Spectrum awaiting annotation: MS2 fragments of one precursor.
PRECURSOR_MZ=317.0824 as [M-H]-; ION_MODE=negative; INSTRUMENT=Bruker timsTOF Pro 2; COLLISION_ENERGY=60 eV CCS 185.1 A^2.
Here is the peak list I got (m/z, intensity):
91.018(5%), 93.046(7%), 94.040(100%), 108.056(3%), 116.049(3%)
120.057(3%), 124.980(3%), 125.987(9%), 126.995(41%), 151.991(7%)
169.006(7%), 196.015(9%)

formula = C15H15ClN4O2
smiles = O=C(c1ccc(Cl)cc1O)N1CCN(c2cnccn2)CC1
